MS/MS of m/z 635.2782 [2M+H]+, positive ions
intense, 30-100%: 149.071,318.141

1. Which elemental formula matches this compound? C17H17F2N3O
2. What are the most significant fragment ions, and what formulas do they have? 318.141 C17H18F2N3O+, 149.071 C8H9N2O+
3. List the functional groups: amide; benzene ring; pyrazole; aryl fluoride
4. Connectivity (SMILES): O=C(c1cc2n(n1)CCCC2)N1CCc2c(F)ccc(F)c2C1
5. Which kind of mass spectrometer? Bruker timsTOF Pro 2
6. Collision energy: 20/40/60 eV combined
7. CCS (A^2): 235.8
